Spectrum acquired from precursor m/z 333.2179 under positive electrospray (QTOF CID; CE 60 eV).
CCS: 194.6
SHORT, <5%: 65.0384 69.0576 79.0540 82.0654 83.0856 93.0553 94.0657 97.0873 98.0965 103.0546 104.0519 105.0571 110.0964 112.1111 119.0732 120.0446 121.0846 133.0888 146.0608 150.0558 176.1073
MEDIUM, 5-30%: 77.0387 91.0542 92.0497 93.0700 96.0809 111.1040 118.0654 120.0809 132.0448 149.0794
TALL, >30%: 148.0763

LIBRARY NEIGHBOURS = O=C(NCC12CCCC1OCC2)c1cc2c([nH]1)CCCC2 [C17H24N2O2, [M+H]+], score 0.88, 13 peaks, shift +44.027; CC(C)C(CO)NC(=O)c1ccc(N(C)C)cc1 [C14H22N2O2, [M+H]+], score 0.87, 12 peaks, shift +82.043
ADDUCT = [M+H]+
NEUTRAL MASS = 332.2100
CANDIDATE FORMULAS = C19H28N2O3 (+1.9 ppm), C13H29N6O2P (+5.0 ppm), C12H25FN8O2 (+6.5 ppm), C16H32N2O3S (-8.2 ppm); 19 CHNOPSFCl formulas within 10 ppm
FORMULA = C19H28N2O3
FRAGMENTS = 148.0763 C9H10NO+; 120.0809 C8H10N+; 118.0654 C8H8N+; 111.1040 C7H13N+; 96.0809 C6H10N+; 92.0497 C6H6N+; 91.0542 C7H7+; 77.0387 C6H5+
GROUPS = ester, amide, aniline nitrogen, benzene ring, piperidine
SMILES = C1(C)CCN(C(=O)COC(=O)c2ccc(N(CC)CC)cc2)CC1
